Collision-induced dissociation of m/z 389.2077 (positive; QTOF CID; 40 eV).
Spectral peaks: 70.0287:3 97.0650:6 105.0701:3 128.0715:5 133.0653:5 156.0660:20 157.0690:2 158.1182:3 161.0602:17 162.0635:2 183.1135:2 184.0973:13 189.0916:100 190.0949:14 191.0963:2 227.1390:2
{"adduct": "[M+H]+", "neutral_mass": "388.1998", "precursor_ion": "C21H29N2O5+", "fragments": "189.0916 C12H13O2+, 184.0973 C9H14NO3+, 161.0602 C10H9O2+, 156.0660 C7H10NO3+, 97.0650 C6H9O+", "formula": "C21H28N2O5", "rdbe": "9", "groups": "urea, benzene ring, morpholine, furan", "smiles": "CCOc1cccc2cc(C(C)NC(=O)N3CCOC4(CCOCC4)C3)oc12"}
